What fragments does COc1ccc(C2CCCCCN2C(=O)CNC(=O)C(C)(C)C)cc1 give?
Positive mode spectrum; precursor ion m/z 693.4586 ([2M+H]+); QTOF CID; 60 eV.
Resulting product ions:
strong (>30%): 206.155
medium (5-30%): 121.066 142.087 189.130
weak (<5%): 114.092 329.224
